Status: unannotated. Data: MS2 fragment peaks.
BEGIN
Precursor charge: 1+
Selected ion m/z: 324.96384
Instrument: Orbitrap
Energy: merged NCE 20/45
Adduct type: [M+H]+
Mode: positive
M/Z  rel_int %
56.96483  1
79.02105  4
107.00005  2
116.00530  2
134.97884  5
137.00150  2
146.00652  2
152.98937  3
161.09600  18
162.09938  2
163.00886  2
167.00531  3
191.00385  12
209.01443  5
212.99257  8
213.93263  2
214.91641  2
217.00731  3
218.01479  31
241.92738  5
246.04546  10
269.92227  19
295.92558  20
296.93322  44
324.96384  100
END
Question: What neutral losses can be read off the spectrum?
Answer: C2H4 (ethylene) to 296.93322, Br (a bromine radical) to 246.04546
Question: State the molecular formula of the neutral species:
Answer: C12H9BrN2O2S
Question: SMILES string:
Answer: CCOc1c(Br)ccc2c1sc1nc[nH]c(=O)c12
